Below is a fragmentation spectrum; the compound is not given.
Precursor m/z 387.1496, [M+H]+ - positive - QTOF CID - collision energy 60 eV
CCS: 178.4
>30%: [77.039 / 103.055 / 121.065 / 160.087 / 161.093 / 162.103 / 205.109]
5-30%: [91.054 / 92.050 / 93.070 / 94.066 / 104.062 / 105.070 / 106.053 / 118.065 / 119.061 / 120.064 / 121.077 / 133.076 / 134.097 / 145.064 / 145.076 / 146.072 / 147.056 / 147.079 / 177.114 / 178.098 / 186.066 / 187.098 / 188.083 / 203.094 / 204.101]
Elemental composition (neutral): C19H22N4O3S
Deduced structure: Cc1cc(C(=O)NC(C)c2ccc(S(C)(=O)=O)cc2)c2c(C)nn(C)c2n1
